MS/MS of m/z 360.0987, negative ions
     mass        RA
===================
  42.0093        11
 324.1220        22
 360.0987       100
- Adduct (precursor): [M+Cl]-
- How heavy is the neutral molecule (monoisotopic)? 325.1306
- Which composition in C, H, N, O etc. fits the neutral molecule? C14H20ClN5O2
- Molecular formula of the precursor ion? C14H20Cl2N5O2-
- Product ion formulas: 324.1220 C14H19ClN5O2-
- Best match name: 1-butyl-N-(3-chloro-4,5-dimethoxybenzyl)-1H-tetrazol-5-amine
- Which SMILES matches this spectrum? n1(CCCC)nnnc1NCc1cc(Cl)c(OC)c(OC)c1
- MS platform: Orbitrap ID-X
- Which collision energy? NCE 15%
